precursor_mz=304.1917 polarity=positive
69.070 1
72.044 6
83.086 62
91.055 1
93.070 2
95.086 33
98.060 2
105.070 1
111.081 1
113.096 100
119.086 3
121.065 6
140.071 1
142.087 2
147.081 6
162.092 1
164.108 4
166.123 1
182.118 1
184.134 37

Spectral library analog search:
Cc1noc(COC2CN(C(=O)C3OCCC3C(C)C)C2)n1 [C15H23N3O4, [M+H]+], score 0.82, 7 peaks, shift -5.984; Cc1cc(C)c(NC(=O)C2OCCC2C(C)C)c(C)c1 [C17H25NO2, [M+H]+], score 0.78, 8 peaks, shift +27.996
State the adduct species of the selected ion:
[M+H]+
Formulas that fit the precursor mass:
C18H25NO3 (+3.2 ppm), C16H22FN5 (-4.9 ppm), C13H26ClN5O (+6.1 ppm), C15H29NO3S (-7.9 ppm), C11H22FN7O2 (+8.3 ppm); 12 CHNOPSFCl formulas within 10 ppm
Assigned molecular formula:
C18H25NO3
Give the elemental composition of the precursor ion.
C18H26NO3+
Give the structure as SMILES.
c1cc(C)cc2c1OCCN(C(=O)C1OCCC1C(C)C)C2
Instrument:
Bruker timsTOF Pro 2
Energy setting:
40 eV
CCS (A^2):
168.8
